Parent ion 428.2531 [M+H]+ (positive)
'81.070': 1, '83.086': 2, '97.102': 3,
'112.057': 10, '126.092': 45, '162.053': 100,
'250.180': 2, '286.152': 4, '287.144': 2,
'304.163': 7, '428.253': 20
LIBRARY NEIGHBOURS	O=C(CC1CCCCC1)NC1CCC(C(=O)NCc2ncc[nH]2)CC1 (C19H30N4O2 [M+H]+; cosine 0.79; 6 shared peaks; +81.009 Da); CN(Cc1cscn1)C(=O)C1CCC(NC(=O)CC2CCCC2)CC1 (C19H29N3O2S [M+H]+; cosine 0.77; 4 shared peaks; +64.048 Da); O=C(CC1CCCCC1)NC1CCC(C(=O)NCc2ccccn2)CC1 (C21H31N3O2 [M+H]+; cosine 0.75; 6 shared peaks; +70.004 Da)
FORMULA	C22H32F3N3O2
PRECURSOR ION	C22H33F3N3O2+
FRAGMENTS	304.163 C14H21F3N3O+; 286.152 C14H19F3N3+; 162.053 C7H7F3N+; 126.092 C7H12NO+
GROUPS	amide; trifluoromethyl
SMILES	Cn1ccc(C(NC(=O)C2CCC(NC(=O)CC3CCCCC3)CC2)C(F)(F)F)c1
INSTRUMENT	Bruker timsTOF Pro 2
COLLISION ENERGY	20/40/60 eV combined
CCS	210.2
